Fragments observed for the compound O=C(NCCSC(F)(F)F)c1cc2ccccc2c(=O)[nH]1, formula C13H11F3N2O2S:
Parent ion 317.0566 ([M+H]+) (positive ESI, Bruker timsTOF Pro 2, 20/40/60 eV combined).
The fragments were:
ms2:
  144.0449: 100  # C9H6NO+
  172.0399: 62
  89.0388: 55
  317.0573: 23  # C13H12F3N2O2S+
  117.0338: 8
  257.0383: 5  # C13H9N2O2S+
  231.0593: 3
  128.9984: 3  # C3H4F3S+
Collision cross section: 166.9
